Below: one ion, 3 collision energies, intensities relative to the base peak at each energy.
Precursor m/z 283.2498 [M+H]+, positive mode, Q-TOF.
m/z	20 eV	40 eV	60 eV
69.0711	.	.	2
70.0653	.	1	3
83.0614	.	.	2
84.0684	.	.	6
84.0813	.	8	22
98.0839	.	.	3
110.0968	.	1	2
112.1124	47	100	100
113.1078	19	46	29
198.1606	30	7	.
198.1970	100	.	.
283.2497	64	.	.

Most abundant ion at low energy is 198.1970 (C11H24N3+); at high energy it is 112.1124 (C7H14N+).
Q: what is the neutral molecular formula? C15H30N4O
Output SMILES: CC(C)NC(=O)N1CCN(CCN2CCCCC2)CC1
